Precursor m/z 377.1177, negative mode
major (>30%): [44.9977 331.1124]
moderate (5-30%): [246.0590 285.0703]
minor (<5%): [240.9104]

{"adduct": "[M+HCOO]-", "candidate_formulas": "C17H20N2O3S (+0.1 ppm), C15H14F2N6O (-0.7 ppm), C12H15F3N6O2 (-4.1 ppm); 38 CHNOPSFCl formulas within 5 ppm", "formula": "C17H20N2O3S", "fragments": "331.1124 C17H19N2O3S-; 285.0703 C15H13N2O2S-; 246.0590 C13H12NO2S-; 44.9977 CHO2-", "smiles": "CCCNC(=O)Nc1cc(-c2ccccc2)sc1C(=O)OCC", "instrument": "Orbitrap ID-X", "collision_energy": "15% (normalized)"}
